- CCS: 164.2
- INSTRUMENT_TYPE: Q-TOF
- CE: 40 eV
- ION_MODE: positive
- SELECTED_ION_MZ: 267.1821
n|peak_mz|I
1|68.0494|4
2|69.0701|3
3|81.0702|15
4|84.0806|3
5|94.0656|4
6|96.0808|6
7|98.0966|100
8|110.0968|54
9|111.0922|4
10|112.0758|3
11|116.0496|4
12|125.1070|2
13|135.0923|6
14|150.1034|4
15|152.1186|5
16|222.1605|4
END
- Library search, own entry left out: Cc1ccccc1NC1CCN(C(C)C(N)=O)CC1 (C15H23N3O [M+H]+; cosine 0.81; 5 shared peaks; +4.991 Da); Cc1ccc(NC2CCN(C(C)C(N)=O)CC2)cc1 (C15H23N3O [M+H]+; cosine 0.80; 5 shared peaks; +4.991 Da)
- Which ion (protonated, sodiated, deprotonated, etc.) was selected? [M+H]+
- Possible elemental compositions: C13H22N4O2 (+2.1 ppm), C12H27ClN2O2 (-4.8 ppm), C8H23ClN8 (+5.3 ppm), C12H26O6 (+7.1 ppm); 6 CHNOPSFCl formulas within 10 ppm
- Which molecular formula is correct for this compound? C13H22N4O2
- Deduce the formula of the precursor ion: C13H23N4O2+
- Which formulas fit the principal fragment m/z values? 110.0968 C7H12N+; 98.0966 C6H12N+; 81.0702 C6H9+
- What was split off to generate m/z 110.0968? C6H11N3O2
- SMILES: CCCc1nc(CN(C)C2(C(N)=O)CCCC2)no1
